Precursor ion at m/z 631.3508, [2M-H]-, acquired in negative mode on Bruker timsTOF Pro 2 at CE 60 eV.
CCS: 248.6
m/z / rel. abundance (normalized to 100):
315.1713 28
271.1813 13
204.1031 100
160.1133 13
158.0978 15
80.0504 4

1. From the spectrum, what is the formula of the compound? C18H24N2O3
2. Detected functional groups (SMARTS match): carboxylic acid, urea, benzene ring, piperidine
3. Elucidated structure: CC1CC1CNC(=O)N1CCC(c2ccccc2C(=O)O)CC1
